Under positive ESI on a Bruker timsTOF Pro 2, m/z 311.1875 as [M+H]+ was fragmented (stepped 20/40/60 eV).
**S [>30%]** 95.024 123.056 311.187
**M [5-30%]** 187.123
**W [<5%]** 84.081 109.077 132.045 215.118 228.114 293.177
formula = C18H22N4O
groups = amide; tertiary amine; benzene ring; pyrrolidine; pyrazole
smiles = CCn1cc(C(=O)N2CC3CCCN3Cc3ccccc32)cn1
name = 9-(1-ethyl-1H-pyrazole-4-carbonyl)-3,9-diazatricyclo[8.4.0.0,3,7]tetradeca-1(14),10,12-triene
